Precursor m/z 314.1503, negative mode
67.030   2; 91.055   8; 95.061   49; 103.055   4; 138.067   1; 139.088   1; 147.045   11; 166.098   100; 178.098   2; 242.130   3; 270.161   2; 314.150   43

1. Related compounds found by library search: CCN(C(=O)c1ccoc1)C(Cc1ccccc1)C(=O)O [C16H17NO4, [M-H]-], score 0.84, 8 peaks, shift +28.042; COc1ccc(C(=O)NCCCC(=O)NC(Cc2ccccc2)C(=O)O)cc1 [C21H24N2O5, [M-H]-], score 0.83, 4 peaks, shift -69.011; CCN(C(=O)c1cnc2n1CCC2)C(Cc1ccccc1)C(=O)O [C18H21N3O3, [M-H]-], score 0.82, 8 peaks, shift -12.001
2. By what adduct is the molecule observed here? [M-H]-
3. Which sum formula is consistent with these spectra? C17H21N3O3
4. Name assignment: 2-[N-ethyl-1-(1-ethyl-1H-pyrazol-4-yl)formamido]-3-phenylpropanoic acid
5. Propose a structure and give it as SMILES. CCn1cc(C(=O)N(CC)C(Cc2ccccc2)C(=O)O)cn1
6. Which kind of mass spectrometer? Bruker timsTOF Pro 2
7. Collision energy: stepped 20/40/60 eV
8. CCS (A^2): 245.5
